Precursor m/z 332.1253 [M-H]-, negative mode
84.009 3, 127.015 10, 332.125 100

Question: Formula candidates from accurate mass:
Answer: C16H19N3O5 (+0.3 ppm), C14H21F2N3O2S (+1.0 ppm), C11H20ClN7O3 (+2.9 ppm), C13H20FN3O6 (-3.1 ppm), C12H26F2NO3PS (-4.0 ppm); 26 CHNOPSFCl formulas within 5 ppm
Question: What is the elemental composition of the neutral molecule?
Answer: C16H19N3O5
Question: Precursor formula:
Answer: C16H18N3O5-
Question: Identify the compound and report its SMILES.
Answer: O=C(NC1C2CN(C(=O)c3coc(=O)[nH]3)CC21)C1CC2CCC1O2
Question: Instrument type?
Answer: Orbitrap ID-X
Question: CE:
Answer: 20% (normalized)
